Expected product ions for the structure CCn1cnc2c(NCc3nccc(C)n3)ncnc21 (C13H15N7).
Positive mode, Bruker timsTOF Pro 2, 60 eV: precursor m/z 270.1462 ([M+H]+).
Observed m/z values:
peaks = [(94.041, 258), (95.061, 263, "C5H7N2+"), (107.061, 124, "C6H7N2+"), (108.043, 696), (119.036, 859, "C5H3N4+"), (121.052, 494, "C5H5N4+"), (135.055, 311, "C5H5N5+"), (148.062, 999, "C6H6N5+")]
